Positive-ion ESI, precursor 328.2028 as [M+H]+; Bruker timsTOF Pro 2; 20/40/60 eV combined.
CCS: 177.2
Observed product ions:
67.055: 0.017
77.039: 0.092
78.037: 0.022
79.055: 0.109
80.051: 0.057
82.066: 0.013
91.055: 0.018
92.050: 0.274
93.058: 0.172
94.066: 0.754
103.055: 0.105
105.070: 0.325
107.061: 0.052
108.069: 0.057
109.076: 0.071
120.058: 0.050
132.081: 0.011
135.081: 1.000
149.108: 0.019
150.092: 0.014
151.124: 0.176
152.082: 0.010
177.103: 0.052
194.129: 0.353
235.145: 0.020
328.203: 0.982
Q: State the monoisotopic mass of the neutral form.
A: 327.1947
Q: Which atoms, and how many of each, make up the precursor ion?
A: C19H26N3O2+
Q: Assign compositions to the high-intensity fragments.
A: 194.129 C10H16N3O+, 135.081 C9H11O+, 94.066 C6H8N+
Q: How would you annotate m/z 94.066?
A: C6H8N+
Q: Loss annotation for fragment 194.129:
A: C9H10O
Q: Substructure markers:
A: 77.039 = phenyl
Q: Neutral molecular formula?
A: C19H25N3O2
Q: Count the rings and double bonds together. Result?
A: 9
Q: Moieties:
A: methoxy, urea, benzene ring, pyridine
Q: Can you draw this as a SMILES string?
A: COc1ccccc1C(C)NC(=O)N(Cc1cccnc1)C(C)C
